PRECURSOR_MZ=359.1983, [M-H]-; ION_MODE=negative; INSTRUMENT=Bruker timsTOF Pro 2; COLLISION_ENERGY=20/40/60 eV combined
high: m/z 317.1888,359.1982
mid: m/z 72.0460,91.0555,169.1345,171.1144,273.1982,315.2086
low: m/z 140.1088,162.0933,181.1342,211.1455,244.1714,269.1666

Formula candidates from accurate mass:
C20H28N2O4 (+1.9 ppm), C19H33ClO4 (-3.2 ppm), C18H25FN6O (-5.0 ppm), C20H28F4O (-5.7 ppm), C10H27ClF2N10 (-5.8 ppm); 41 CHNOPSFCl formulas within 10 ppm
Predicted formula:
C20H28N2O4
Does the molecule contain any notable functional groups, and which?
carboxylic acid, amide, benzene ring
Structure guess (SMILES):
CC(=O)N(CC(=O)O)C1CCCN(C(=O)CCCc2ccccc2)CC1
Proposed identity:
2-{N-[1-(4-phenylbutanoyl)azepan-4-yl]acetamido}acetic acid
